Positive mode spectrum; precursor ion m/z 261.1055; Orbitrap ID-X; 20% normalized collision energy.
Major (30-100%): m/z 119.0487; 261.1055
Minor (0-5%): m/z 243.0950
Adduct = [M+H]+
Candidate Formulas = C14H16N2OS (-0.4 ppm), C9H19F2O4P (-2.6 ppm), C8H19Cl2FN4 (+4.4 ppm), C9H16F4N2S (+4.6 ppm); 11 CHNOPSFCl formulas within 5 ppm
Formula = C14H16N2OS
Fragments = 243.0950 C14H15N2S+; 119.0487 C8H7O+
Rdbe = 8
Smiles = Cc1ccccc1C(=O)Nc1ncc(C(C)C)s1
